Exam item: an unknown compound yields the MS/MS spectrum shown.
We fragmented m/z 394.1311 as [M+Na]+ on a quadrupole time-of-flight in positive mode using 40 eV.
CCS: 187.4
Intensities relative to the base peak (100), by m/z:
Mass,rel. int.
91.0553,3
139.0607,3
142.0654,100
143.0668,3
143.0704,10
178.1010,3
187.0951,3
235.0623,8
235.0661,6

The [M+Na]+ assignment implies a neutral mass of 394.1311 - 22.9892 = 371.1419 Da.
Taking C18H21N5O2S from the 80 candidates at 10 ppm (+0.8 ppm error, RDBE 11).
Fragment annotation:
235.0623 C8H12N4NaOS+, loss of C10H9NO
142.0654 C10H8N+, loss of C8H13N4NaO2S
91.0553 C7H7+, loss of C11H14N5NaO2S; benzyl/tropylium
Interpreted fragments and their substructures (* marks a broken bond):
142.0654 *Cc1cccc2cccnc12
Pretty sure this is N-{2-ethyl-5H,6H,7H,8H-[1,2,4]triazolo[1,5-a]pyridin-8-yl}-1-(quinolin-8-yl)methanesulfonamide, C18H21N5O2S, SMILES c12ncccc1cccc2CS(=O)(=O)NC1CCCn2nc(CC)nc21.
